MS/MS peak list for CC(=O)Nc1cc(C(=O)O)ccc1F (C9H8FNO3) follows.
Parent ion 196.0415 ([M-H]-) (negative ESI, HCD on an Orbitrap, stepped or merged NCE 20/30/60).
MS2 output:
#m/e  Rel. Int.  Ion
41.9981  38  CNO-
58.0293  66  C2H4NO-
89.0265  37  C6H3N-
90.0344  82  C6H4N-
91.0184  36  C6H3O-
110.0407  339  C6H5FN-
118.0293  21  C7H4NO-
132.0451  376  C8H6NO-
152.0512  999  C8H7FNO-
176.0347  76  C9H6NO3-
196.0407  124  C9H7FNO3-
